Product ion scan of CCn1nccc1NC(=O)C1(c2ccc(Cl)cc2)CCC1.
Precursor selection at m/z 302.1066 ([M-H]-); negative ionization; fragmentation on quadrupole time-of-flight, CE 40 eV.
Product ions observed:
- 101.0400 | 47
- 108.0575 | 4
- 129.0711 | 75
- 137.0162 | 98
- 150.9957 | 100
- 165.0483 | 43
- 274.0764 | 24
- 274.0839 | 4
